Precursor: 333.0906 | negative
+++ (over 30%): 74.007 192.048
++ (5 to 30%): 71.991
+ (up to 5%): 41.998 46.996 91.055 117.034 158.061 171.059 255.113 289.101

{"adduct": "[M-H]-", "candidate_formulas": "C11H19ClN6O2S (0.0 ppm), C13H16F2N2O6 (+0.7 ppm), C19H15ClN4 (-1.9 ppm), C16H18N2O4S (-2.5 ppm), C8H20ClFN6O3S (-3.4 ppm); 46 CHNOPSFCl formulas within 5 ppm", "formula": "C16H18N2O4S", "fragments": "192.048 C10H10NOS-; 74.007 C2H4NS-; 71.991 C2H2NS-", "class": "Amino acids, peptides, and analogues", "np_class": "Amino acids and Peptides > β-lactams > Penicillins", "smiles": "C(=O)(O)C1N2C(=O)C(NC(=O)Cc3ccccc3)C2SC1(C)C", "name": "penicillin g", "instrument": "Orbitrap ID-X, MSn scans merged into one pseudo-MS2", "collision_energy": "stepped or merged NCE 15/20/40/60"}
